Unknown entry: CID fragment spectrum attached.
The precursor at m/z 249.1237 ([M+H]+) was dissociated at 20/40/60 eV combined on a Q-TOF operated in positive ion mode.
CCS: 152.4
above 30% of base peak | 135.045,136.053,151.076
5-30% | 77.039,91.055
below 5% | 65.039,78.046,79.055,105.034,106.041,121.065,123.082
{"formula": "C13H16N2O3", "smiles": "c1ccc(OC)c(OC)c1CNc1cc(C)on1"}
